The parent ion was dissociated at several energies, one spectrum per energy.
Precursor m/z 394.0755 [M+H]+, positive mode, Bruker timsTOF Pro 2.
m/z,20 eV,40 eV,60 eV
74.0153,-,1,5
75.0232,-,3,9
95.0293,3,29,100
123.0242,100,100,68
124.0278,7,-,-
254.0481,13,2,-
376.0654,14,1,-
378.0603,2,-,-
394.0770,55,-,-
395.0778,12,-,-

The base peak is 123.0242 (C7H4FO+) when the collision energy is low and 95.0293 (C6H4F+) when it is high.
FRAGMENTS: 376.0654 C21H12ClFN3O+, 254.0481 C14H9ClN3+, 123.0242 C7H4FO+, 95.0293 C6H4F+
FORMULA: C21H13ClFN3O2
SMILES: O=C(Nc1ccc(Cl)cc1-c1nc2ccccc2nc1O)c1ccccc1F
